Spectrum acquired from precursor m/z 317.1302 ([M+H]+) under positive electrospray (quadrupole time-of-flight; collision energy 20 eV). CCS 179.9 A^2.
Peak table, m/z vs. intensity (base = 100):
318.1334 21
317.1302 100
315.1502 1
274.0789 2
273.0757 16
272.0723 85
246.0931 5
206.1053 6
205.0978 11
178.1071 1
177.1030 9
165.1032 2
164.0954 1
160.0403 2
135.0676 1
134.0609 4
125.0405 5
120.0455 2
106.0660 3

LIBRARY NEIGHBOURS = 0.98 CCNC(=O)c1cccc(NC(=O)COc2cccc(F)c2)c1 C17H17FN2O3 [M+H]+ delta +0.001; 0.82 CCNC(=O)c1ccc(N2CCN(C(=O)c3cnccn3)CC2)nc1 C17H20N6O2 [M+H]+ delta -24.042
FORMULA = C17H17FN2O3
FRAGMENTS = 272.0723 C15H11FNO3+, 246.0931 C14H13FNO2+, 206.1053 C11H14N2O2+, 125.0405 C7H6FO+
NAME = N-ethyl-3-[2-(2-fluorophenoxy)acetamido]benzamide
SMILES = CCNC(=O)c1cccc(NC(=O)COc2ccccc2F)c1
